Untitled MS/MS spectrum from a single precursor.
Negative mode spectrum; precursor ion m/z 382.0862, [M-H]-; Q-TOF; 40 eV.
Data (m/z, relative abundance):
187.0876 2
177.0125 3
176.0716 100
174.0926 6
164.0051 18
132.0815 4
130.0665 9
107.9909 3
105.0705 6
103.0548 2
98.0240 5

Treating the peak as [M-H]- leaves a neutral of 382.0862 + 1.0073 = 383.0935 Da.
There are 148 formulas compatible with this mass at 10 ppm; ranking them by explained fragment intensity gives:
C19H17N3O4S -1.3 ppm, 100%
C13H16F3N3O7 -1.5 ppm, 100%
C16H15F2N3O6 +1.5 ppm, 100%
Same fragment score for C19H17N3O4S and C13H16F3N3O7; reported formula C19H17N3O4S (error -1.3 ppm, RDBE 13).
Annotated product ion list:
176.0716 C10H10NO2-, loss of C9H6N2O2S
174.0926 C11H12NO-, loss of C8H4N2O3S
164.0051 C7H4N2OS-, loss of C12H12NO3
132.0815 C9H10N-, loss of C10H6N2O4S
130.0665 C9H8N-, loss of C10H8N2O4S
105.0705 C8H9-, loss of C11H7N3O4S
98.0240 C4H4NO2-, loss of C15H12N2O2S
Fragmentation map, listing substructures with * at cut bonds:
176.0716 *N1Cc2ccccc2CC1C(=O)O
174.0926 *CC(=O)N1Cc2ccccc2CC1*
164.0051 *Cc1nc(-c2ccsc2)no1
132.0815 *C1Cc2ccccc2CN1*
The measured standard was 2-{3-[3-(thiophen-3-yl)-1,2,4-oxadiazol-5-yl]propanoyl}-1,2,3,4-tetrahydroisoquinoline-3-carboxylic acid (C19H17N3O4S), SMILES O=C(O)C1Cc2ccccc2CN1C(=O)CCc1nc(-c2ccsc2)no1.
